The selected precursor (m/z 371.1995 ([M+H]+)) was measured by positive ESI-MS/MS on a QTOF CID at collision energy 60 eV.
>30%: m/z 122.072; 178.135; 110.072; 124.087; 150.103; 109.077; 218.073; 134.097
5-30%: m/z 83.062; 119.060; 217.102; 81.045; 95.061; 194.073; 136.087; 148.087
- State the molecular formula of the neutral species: C19H23FN6O
- what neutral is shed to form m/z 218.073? C8H15N3
- Functional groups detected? methoxy, benzene ring, piperidine, pyrazole, pyrimidine, aryl fluoride
- Tentative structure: COc1ccc2c(NC3CCCN(c4cc(C)nn4C)C3)ncnc2c1F
